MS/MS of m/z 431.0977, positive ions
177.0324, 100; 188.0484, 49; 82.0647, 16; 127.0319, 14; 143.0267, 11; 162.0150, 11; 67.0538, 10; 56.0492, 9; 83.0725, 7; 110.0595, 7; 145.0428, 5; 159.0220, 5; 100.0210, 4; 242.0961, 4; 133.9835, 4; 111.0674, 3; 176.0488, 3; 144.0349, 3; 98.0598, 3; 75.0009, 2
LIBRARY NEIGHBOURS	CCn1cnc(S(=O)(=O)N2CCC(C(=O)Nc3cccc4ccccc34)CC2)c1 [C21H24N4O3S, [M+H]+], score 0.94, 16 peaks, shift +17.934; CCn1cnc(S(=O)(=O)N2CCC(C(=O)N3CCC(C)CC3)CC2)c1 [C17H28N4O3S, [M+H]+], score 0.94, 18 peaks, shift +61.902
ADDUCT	[M+H]+
FORMULA	C15H22N6O3S3
FRAGMENTS	188.0484 C6H10N3O2S+, 162.0150 C4H8N3S2+, 143.0267 C5H7N2OS+, 82.0647 C5H8N+, 67.0538 C5H7+
GROUPS	amide, sulfonamide, thioether, piperidine, imidazole
SMILES	c1(NC(=O)C2CCN(S(=O)(=O)c3cn(CC)cn3)CC2)nnc(SCC)s1
NAME	1-[(1-ETHYL-1H-IMIDAZOL-4-YL)SULFONYL]-N-[5-(ETHYLSULFANYL)-1,3,4-THIADIAZOL-2-YL]PIPERIDINE-4-CARBOXAMIDE
INSTRUMENT	Orbitrap ID-X
COLLISION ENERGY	60% (normalized)
